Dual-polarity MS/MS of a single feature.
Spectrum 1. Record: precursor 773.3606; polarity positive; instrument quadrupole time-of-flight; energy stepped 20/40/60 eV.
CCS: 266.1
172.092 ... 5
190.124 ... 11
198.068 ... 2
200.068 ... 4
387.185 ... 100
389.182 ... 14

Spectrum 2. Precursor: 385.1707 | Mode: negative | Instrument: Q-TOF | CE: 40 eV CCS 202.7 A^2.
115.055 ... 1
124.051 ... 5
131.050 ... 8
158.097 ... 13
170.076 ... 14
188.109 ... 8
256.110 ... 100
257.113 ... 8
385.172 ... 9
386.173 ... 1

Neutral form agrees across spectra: 386.1767 from 773.3606 as [2M+H]+, 386.1780 from 385.1707 as [M-H]-.
Question: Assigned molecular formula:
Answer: C20H26N4O2S
Question: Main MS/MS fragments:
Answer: from the [M-H]- precursor, 188.109 C12H14NO-; 170.076 C7H12N3S-; 158.097 C11H12N-; 131.050 C9H7O-
Question: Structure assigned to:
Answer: N-[5-(pentan-3-yl)-1,3,4-thiadiazol-2-yl]-2,3-dihydrospiro[indene-1,2'-morpholine]-4'-carboxamide
Question: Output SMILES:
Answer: CCC(CC)c1nnc(NC(=O)N2CCOC3(CCc4ccccc43)C2)s1
